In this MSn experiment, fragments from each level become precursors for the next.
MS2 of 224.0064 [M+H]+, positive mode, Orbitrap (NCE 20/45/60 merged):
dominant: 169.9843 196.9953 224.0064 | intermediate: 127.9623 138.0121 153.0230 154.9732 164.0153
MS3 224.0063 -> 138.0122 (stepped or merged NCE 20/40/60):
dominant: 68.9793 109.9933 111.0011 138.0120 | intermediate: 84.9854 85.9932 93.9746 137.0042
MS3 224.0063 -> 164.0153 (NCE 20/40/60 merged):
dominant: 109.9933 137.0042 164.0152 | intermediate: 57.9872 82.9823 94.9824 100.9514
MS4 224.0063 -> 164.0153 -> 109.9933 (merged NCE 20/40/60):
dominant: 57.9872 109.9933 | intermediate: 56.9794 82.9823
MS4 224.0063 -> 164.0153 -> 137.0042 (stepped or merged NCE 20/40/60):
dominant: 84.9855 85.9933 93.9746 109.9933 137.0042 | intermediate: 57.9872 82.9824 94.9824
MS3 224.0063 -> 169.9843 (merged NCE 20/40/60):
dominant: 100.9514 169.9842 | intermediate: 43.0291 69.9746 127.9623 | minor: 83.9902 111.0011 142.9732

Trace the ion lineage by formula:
C7H6N5S2+ -(C2H2N2S)-> C5H4N3S+
C7H6N5S2+ -(CH2NS)-> C6H4N4S+ -(C2H2N2)-> C4H2N2S+
C7H6N5S2+ -(CH2NS)-> C6H4N4S+ -(CHN)-> C5H3N3S+
C7H6N5S2+ -(C2H2N2)-> C5H4N3S2+
Question: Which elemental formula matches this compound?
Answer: C7H5N5S2
Question: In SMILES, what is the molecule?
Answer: N#CSc1cc(SC#N)c(N)nc1N
